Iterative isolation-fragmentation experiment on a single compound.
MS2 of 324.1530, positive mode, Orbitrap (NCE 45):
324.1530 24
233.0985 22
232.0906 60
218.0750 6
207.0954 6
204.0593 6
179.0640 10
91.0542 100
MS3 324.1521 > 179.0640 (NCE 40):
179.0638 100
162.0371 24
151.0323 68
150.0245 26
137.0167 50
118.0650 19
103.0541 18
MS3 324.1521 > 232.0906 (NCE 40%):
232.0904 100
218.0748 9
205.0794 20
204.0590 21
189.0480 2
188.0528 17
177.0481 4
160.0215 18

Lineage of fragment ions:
C19H22N3S+ -(C7H8)-> C12H14N3S+
1. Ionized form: [M+H]+
2. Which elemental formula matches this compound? C19H21N3S
3. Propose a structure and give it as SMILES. c12c(N(CC)Cc3ccccc3)ncnc1sc1c2CCCC1
